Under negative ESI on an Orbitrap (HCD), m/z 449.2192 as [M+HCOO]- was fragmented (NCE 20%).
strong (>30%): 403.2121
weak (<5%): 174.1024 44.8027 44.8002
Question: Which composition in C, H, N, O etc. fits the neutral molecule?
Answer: C24H28N4O2
Question: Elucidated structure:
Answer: CC(C)CC(C(=O)NCCCc1nc2ccccc2[nH]1)N1Cc2ccccc2C1=O
